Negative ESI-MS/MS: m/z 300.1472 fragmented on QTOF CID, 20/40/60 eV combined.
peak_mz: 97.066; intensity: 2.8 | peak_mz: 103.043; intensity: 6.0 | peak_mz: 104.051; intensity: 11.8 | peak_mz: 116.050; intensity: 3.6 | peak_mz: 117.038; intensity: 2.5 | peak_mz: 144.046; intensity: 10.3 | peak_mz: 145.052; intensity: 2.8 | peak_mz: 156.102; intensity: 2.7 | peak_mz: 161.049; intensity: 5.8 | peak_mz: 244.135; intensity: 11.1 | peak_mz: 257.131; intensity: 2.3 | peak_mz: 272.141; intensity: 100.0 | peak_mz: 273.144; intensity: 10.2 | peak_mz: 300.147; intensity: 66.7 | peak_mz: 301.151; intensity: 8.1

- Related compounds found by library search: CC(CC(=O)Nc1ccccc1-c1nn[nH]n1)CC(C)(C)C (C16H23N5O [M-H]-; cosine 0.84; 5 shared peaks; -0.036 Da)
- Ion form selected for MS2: [M-H]-
- Which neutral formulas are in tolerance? C12H20FN5O3 (-1.8 ppm), C15H19N5O2 (+2.0 ppm), C7H24ClN9S (-6.4 ppm), C8H24FN7S2 (+8.7 ppm); 22 CHNOPSFCl formulas within 10 ppm
- what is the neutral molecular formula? C15H19N5O2
- What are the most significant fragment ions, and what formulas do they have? 144.046 C9H6NO-, 116.050 C8H6N-, 104.051 C7H6N-, 103.043 C7H5N-
- Output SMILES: O=C(COC1CCCCC1)Nc1cccc(-c2nnn[nH]2)c1
